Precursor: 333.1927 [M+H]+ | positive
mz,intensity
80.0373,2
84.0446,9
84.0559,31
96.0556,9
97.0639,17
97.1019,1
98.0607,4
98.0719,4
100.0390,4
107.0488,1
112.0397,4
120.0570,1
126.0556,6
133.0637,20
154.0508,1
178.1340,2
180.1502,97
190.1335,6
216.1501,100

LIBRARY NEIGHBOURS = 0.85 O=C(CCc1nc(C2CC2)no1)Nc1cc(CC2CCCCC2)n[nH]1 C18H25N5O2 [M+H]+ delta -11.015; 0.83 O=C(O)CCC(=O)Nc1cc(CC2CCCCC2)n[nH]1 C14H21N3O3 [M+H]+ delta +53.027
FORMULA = C17H24N4O3
FRAGMENTS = 216.1501 C13H18N3+, 180.1502 C10H18N3+, 96.0556 C4H6N3+, 84.0559 C3H6N3+, 84.0446 C4H6NO+
SMILES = O=C(CCN1C(=O)CCC1=O)Nc1cc(CC2CCCCC2)n[nH]1
INSTRUMENT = Bruker timsTOF Pro 2
COLLISION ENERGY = 60 eV
CCS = 188.9
